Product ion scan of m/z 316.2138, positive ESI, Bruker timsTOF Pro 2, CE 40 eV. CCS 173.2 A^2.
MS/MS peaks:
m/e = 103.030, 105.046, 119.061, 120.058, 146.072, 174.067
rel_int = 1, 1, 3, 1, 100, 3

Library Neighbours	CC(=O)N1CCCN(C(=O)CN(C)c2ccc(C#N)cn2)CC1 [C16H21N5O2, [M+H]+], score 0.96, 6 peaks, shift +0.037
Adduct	[M+H]+
Neutral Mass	315.2059
Formula	C17H25N5O
Smiles	CCN1CCCC(CNC(=O)CN(C)c2ccc(C#N)cn2)C1
Name	2-[(5-cyanopyridin-2-yl)(methyl)amino]-N-[(1-ethylpiperidin-3-yl)methyl]acetamide
